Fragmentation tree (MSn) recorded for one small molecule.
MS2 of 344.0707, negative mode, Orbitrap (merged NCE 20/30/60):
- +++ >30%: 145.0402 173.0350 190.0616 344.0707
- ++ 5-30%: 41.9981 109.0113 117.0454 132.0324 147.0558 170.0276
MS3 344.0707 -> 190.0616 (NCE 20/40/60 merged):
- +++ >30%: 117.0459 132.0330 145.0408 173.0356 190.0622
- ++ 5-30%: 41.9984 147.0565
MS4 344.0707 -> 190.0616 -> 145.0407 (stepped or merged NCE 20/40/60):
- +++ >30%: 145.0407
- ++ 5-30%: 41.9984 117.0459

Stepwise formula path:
C16H14N3O4S- -(C7H6O2S)-> C9H8N3O2- -(CH3NO)-> C8H5N2O-
Question: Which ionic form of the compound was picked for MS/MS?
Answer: [M-H]-
Question: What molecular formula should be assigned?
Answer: C16H15N3O4S
Question: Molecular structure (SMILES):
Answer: C(C(=O)NC(CC(=O)O)c1cccs1)n1c(=O)[nH]c2ccccc21
